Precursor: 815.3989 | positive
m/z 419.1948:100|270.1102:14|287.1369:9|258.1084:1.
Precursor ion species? [2M+Na]+. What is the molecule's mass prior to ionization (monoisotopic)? 396.2049. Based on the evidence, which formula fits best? C23H28N2O4. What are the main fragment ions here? 419.1948 C23H28N2NaO4+; 287.1369 C14H20N2NaO3+; 270.1102 C14H17NNaO3+. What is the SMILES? COc1cc(CNC2c3ccccc3CC2O)ccc1OCC(=O)N1CCCC1. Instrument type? Bruker timsTOF Pro 2. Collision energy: 60 eV. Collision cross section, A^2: 288.3.
